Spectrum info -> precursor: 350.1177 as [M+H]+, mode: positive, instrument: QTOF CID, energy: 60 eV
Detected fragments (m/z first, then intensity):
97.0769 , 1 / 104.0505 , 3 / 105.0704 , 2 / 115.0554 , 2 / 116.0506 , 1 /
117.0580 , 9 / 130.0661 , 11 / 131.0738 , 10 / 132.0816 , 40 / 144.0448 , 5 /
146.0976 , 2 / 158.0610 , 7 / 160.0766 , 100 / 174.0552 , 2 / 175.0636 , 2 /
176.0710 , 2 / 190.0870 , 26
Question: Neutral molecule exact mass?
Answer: 349.1096
Question: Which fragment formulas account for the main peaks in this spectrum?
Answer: 190.0870 C11H12NO2+, 160.0766 C10H10NO+, 132.0816 C9H10N+, 131.0738 C9H9N+, 130.0661 C9H8N+
Question: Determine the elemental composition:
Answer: C16H19N3O4S
Question: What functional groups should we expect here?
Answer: ester, methoxy, aniline nitrogen, sulfonamide, benzene ring, imidazole
Question: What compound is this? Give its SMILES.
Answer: COC(=O)c1ccc2c(c1)CCCN2S(=O)(=O)c1cn(C)c(C)n1
